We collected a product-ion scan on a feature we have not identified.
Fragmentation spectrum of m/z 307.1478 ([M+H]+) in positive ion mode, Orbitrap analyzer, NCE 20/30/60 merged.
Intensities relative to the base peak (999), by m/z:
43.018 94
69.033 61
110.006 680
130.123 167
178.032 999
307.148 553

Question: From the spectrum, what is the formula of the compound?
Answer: C16H22N2O2S
Question: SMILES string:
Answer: Cc1oc(-c2cccs2)nc1CN1CCCC(CCO)C1
